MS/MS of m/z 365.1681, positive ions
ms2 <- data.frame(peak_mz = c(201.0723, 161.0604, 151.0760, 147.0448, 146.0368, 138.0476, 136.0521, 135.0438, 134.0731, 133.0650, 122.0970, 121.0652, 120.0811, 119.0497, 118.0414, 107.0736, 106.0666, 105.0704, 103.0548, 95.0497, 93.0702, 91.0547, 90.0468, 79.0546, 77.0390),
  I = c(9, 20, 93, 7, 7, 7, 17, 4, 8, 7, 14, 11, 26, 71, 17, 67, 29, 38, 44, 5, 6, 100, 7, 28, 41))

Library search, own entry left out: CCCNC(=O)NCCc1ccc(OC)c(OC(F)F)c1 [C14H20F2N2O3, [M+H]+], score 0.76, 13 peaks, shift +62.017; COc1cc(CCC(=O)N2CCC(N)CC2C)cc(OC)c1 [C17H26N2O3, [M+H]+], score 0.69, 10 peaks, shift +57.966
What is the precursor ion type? [M+H]+
Formulas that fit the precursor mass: C19H22F2N2O3 (+2.7 ppm), C23H25O2P (+4.4 ppm), C27H21F (-5.2 ppm); 76 CHNOPSFCl formulas within 10 ppm
MolecularFormula: C19H22F2N2O3
Peak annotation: 136.0521 C8H8O2+; 120.0811 C8H10N+; 118.0414 C8H6O+; 105.0704 C8H9+; 103.0548 C8H7+; 91.0547 C7H7+; 79.0546 C6H7+; 77.0390 C6H5+
Anyone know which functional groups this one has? methoxy; urea; benzene ring
Predicted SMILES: N(CCc1ccc(OC(F)F)c(OC)c1)C(=O)Nc1ccc(C)cc1C
Which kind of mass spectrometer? Bruker timsTOF Pro 2
Energy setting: 60 eV
CCS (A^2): 183.4
